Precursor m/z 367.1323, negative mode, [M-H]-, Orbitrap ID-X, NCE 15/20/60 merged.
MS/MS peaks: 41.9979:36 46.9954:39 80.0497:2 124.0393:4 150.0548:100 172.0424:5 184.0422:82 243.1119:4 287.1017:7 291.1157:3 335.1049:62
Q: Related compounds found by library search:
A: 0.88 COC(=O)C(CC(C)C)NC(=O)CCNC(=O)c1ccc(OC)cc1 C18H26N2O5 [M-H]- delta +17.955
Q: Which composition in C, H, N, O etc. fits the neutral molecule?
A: C17H24N2O5S
Q: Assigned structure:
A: COC(=O)C(CCSC)NC(=O)CCNC(=O)c1cccc(OC)c1
